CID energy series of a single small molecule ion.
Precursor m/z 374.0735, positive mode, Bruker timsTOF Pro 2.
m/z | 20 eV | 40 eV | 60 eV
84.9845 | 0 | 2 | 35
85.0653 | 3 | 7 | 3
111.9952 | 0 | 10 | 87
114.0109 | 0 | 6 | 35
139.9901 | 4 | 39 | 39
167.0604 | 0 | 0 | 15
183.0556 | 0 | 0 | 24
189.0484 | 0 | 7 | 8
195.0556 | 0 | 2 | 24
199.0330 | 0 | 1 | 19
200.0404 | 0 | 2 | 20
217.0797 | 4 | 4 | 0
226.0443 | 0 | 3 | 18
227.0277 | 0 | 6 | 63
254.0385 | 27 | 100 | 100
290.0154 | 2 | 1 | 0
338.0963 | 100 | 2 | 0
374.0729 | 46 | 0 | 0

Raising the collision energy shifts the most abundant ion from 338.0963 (C18H16N3O2S+) to 254.0385 (C13H8N3OS+).
- Which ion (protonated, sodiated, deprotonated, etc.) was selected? [M+H]+
- Predicted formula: C18H16ClN3O2S
- Which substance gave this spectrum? N-(1,3-benzothiazol-2-yl)-3-chloro-N-[(oxolan-2-yl)methyl]pyridine-4-carboxamide
- SMILES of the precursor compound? O=C(c1ccncc1Cl)N(CC1CCCO1)c1nc2ccccc2s1
